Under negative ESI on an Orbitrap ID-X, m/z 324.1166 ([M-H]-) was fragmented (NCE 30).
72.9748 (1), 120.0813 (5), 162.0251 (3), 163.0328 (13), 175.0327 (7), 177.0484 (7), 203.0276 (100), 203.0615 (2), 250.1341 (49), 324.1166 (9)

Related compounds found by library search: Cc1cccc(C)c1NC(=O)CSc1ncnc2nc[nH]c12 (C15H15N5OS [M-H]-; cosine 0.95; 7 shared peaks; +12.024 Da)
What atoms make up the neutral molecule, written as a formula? C18H19N3OS
Key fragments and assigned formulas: 203.0276 C10H7N2OS-; 175.0327 C9H7N2S-; 163.0328 C8H7N2S-
Write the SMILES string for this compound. Cc1ccc2nc(SCC(=O)Nc3ccc(C)c(C)c3)[nH]c2c1
